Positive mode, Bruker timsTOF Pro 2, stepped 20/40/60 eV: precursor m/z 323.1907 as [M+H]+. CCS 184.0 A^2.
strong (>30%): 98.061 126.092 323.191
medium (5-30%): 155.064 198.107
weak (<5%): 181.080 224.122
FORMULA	C16H26N4OS
GROUPS	amide; tertiary amine; aniline nitrogen; piperazine; thiazole
SMILES	C1CC(C(=O)NCCN2CCN(c3nc(C)c(C)s3)CC2)C1
